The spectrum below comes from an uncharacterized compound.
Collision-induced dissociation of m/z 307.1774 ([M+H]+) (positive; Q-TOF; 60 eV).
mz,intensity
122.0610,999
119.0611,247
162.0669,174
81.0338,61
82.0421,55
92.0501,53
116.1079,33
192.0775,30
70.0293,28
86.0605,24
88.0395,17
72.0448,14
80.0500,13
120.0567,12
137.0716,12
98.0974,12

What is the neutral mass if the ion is [M+H]+? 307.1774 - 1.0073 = 306.1701 Da.
Candidates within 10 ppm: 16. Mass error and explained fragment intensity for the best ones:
C12H23FN4O4 -0.7 ppm, 100%
C15H22N4O3 +3.0 ppm, 100%
C13H24F2N4S +3.8 ppm, 72%
C9H23N8O2P +6.4 ppm, 75%
C10H20F2N8O -8.8 ppm, 89%
Parsimony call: C15H22N4O3 (+3.0 ppm, RDBE 7) beats C12H23FN4O4, which covers the fragments equally but needs more heteroatom kinds.
Given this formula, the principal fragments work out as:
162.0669 C8H8N3O+, loss of C7H15NO2
122.0610 C7H8NO+, loss of C8H15N3O2
119.0611 C7H7N2+, loss of C8H16N2O3
92.0501 C6H6N+, loss of C9H17N3O3
81.0338 C5H5O+, loss of C10H18N4O2
The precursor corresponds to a C15H22N4O3 species with structure CC1OCCN(C(=O)NCc2ncc3c(n2)CCOC3)C1C.
